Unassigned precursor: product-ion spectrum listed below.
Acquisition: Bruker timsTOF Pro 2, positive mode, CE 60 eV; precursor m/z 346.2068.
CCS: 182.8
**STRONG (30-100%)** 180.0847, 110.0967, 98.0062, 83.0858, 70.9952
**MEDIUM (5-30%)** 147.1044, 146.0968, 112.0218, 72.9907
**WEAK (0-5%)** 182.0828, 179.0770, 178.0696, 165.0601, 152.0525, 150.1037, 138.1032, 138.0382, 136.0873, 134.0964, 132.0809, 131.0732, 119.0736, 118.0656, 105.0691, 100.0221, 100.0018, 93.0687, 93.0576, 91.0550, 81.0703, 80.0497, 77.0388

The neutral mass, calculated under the [M+H]+ assumption, is 346.2068 - 1.0073 = 345.1995 Da.
Note: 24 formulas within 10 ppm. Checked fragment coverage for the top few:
C15H28FN5OS -1.0 ppm, 96%
C18H27N5S +2.3 ppm, 96%
C17H32ClN3S -3.0 ppm, 92%
C17H31NO4S +6.2 ppm, 90%
C15H31N5S2 -7.4 ppm, 92%
Tied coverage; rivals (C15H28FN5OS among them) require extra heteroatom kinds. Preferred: C18H27N5S, +2.3 ppm, RDBE 8.
Key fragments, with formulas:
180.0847 C10H14NS+, loss of C8H14N4
179.0770 C10H13NS+, loss of C8H15N4
136.0873 C7H10N3+, loss of C11H18N2S
112.0218 C5H6NS+, loss of C13H22N4
98.0062 C4H4NS+, loss of C14H24N4
83.0858 C6H11+, loss of C12H17N5S
81.0703 C6H9+, loss of C12H19N5S
This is [(2-cyclohexyl-1,3-thiazol-4-yl)methyl]({3-methyl-5H,6H,7H,8H-[1,2,4]triazolo[4,3-a]pyridin-6-yl}methyl)amine (C18H27N5S): Cc1nnc2n1CC(CNCc1csc(C3CCCCC3)n1)CC2
